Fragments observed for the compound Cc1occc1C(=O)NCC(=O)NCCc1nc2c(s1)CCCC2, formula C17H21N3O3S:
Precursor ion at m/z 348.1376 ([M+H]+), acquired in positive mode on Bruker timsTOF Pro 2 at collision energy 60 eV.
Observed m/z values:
strong (>30%): 109.029 166.069
medium (5-30%): 79.055 138.038 154.069
weak (<5%): 113.043 126.039 153.061
Collision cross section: 179.6
